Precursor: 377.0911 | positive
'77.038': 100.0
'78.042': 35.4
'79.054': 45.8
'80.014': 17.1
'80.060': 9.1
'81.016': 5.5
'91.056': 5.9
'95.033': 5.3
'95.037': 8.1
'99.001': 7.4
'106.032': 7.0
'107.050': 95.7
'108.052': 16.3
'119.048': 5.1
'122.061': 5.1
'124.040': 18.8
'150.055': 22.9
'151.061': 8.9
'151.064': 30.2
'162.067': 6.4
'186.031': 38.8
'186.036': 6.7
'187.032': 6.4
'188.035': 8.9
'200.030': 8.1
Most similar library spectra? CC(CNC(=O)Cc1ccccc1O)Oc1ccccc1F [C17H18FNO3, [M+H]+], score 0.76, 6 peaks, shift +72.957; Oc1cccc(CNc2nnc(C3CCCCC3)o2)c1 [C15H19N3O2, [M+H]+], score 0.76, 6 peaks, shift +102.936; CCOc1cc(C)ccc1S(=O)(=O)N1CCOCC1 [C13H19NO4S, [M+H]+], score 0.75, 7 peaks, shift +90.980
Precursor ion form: [M+H]+
Which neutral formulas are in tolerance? C18H17ClN2O5 (+3.3 ppm), C17H17N2O6P (+3.7 ppm), C14H23Cl2FO6 (-4.6 ppm), C15H18ClF5O3 (-7.0 ppm), C23H17ClO3 (-7.4 ppm); 164 CHNOPSFCl formulas within 10 ppm
Formula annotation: C18H17ClN2O5
Product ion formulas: 188.035 C10H6NO3+, 186.031 C8H9ClNO2+, 150.055 C8H8NO2+, 107.050 C7H7O+, 99.001 C5H4Cl+, 80.014 C4H2NO+, 79.054 C6H7+, 77.038 C6H5+
What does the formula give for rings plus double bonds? 11
Identify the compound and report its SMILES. O=C(COc1ccccc1)NCC(=O)Nc1cc2c(cc1Cl)OCCO2
Annotated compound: N-{[(7-chloro-2,3-dihydro-1,4-benzodioxin-6-yl)carbamoyl]methyl}-2-phenoxyacetamide
Which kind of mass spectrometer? Bruker timsTOF Pro 2
CE: 60 eV
CCS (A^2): 200.8
